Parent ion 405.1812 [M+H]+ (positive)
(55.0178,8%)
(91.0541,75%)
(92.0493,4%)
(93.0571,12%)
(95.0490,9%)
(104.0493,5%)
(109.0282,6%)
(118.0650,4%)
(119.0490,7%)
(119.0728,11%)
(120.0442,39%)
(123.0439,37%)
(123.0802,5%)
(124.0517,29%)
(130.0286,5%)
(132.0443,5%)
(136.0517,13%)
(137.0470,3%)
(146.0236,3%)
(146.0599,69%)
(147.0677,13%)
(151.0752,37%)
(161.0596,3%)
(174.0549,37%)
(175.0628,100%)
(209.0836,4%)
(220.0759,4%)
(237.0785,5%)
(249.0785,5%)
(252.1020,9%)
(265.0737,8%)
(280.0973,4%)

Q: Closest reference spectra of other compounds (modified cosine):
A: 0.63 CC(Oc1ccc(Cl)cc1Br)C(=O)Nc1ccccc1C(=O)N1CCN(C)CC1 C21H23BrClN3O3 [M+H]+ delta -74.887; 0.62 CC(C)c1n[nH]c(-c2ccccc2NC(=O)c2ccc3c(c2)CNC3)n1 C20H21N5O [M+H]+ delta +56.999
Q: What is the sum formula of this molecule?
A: C24H24N2O4
Q: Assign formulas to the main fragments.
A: 175.0628 C10H9NO2+; 174.0549 C10H8NO2+; 151.0752 C9H11O2+; 146.0599 C9H8NO+; 124.0517 C7H8O2+; 123.0439 C7H7O2+; 120.0442 C7H6NO+; 91.0541 C7H7+
Q: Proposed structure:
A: COc1ccc(OC(C)C(=O)Nc2ccccc2C(=O)NCc2ccccc2)cc1
Q: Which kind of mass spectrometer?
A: Orbitrap ID-X
Q: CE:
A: NCE 60
